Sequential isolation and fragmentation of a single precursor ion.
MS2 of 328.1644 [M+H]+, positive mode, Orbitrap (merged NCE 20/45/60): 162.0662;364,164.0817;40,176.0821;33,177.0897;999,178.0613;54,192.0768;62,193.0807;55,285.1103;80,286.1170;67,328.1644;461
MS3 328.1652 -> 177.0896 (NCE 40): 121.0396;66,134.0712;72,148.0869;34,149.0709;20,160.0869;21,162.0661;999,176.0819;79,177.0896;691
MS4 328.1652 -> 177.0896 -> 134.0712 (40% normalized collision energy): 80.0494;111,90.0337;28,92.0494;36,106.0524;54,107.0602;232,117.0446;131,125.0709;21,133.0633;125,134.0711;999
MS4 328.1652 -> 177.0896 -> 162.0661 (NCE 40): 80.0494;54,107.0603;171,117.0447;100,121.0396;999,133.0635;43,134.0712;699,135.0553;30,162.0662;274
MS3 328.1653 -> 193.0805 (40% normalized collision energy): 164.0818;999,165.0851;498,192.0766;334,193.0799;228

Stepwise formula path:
C18H22N3O3+ -(C9H11O2)-> C9H11N3O+ -(C2H3O)-> C7H8N3+
C18H22N3O3+ -(C9H11O2)-> C9H11N3O+ -(CH3)-> C8H8N3O+
{"formula": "C18H21N3O3", "smiles": "CCCOc1cccc(Oc2cc3c(cc2N)n(C)c(=O)n3C)c1"}
